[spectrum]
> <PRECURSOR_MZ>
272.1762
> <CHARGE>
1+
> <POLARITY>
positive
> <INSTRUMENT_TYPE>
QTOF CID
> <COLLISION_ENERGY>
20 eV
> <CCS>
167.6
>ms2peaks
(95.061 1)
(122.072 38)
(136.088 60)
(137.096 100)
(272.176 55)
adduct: [M+H]+
precursor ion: C16H22N3O+
formula: C16H21N3O
rdbe: 8
groups: benzene ring
name: 4-cyclopropyl-3-methyl-5-[(2,3,6-trimethylphenoxy)methyl]-4H-1,2,4-triazole
smiles: Cc1ccc(C)c(OCc2nnc(C)n2C2CC2)c1C
